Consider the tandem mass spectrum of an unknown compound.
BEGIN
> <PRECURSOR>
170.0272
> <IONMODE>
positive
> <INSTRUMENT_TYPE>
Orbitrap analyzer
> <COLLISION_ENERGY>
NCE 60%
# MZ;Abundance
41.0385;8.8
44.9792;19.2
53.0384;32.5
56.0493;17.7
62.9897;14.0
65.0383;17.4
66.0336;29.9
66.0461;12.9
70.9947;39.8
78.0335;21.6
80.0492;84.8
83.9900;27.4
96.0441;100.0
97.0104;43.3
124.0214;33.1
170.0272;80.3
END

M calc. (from [M+H]+): 170.0272 - 1.0073 = 169.0199 Da
Candidate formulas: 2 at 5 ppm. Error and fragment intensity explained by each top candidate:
C5HF2N5 -0.5 ppm, 0%
C7H7NO2S +1.0 ppm, 100%
In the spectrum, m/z 124.0214 is attributed to C6H6NS+ from C7H7NO2S, which C5HF2N5 cannot reproduce.
Best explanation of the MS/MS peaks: C7H7NO2S (+1.0 ppm, RDBE 5).
Taking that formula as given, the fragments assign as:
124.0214 C6H6NS+, loss of formic acid (or H2O + CO) (CH2O2)
83.9900 C3H2NS+, loss of C4H6O2
41.0385 C3H5+, loss of C4H3NO2S
Formula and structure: C7H7NO2S; C(=O)(O)c1nc2c(s1)CCC2
